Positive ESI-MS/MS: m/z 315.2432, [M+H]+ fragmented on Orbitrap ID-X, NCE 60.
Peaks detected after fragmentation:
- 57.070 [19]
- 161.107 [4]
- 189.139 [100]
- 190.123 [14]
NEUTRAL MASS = 314.2358
FORMULA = C20H30N2O
CLASS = Organic nitrogen compounds > Organonitrogen compounds > N-arylamides
GROUPS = amide, pyridine
NAME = N-{1H,2H,3H,5H,6H,7H,8H-CYCLOPENTA[B]QUINOLIN-9-YL}-2-PROPYLPENTANAMIDE
SMILES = CCCC(CCC)C(=O)Nc1c2c(nc3c1CCC3)CCCC2
